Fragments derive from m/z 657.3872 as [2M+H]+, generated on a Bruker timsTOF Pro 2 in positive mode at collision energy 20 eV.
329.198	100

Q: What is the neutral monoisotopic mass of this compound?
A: 328.1899
Q: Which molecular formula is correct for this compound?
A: C18H24N4O2
Q: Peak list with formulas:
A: 329.198 C18H25N4O2+
